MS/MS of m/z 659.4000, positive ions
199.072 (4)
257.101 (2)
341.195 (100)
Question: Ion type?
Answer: [2M+Na]+
Question: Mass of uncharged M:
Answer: 318.2056
Question: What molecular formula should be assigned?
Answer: C17H26N4O2
Question: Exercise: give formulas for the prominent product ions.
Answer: 341.195 C17H26N4NaO2+
Question: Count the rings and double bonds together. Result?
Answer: 7
Question: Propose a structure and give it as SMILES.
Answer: CCC(C)(CC)NC(=O)COc1nn(C)c2nc(C)cc(C)c12
Question: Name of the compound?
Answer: N-(3-methylpentan-3-yl)-2-({1,4,6-trimethyl-1H-pyrazolo[3,4-b]pyridin-3-yl}oxy)acetamide
Question: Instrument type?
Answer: Bruker timsTOF Pro 2
Question: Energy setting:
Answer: stepped 20/40/60 eV
Question: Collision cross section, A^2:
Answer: 258.1
